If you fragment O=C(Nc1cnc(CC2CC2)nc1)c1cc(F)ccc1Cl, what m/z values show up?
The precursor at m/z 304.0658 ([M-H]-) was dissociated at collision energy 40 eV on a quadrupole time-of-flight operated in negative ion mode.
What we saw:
# big peaks (over 30%)
133.028 [C6H3N3O-]
# mid-size peaks (5 to 30%)
80.049 128.991 [C6H3ClF-] 132.021 134.024 158.036 174.061 174.066 [C9H8N3O-]
# small peaks (up to 5%)
174.076
Collision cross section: 183.6
